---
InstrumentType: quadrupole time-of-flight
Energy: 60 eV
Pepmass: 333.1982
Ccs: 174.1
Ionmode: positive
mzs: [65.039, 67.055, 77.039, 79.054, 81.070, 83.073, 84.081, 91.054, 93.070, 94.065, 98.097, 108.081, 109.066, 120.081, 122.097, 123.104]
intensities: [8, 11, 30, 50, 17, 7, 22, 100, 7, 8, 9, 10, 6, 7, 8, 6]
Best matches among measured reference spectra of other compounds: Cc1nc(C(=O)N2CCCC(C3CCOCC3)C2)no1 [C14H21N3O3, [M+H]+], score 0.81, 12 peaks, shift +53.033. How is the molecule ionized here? [M+H]+. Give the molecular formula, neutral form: C19H25FN2O2. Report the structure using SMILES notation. C12CCOC1C1(CCC1)C2NCC(Cc1ccc(F)cc1)C(N)=O.
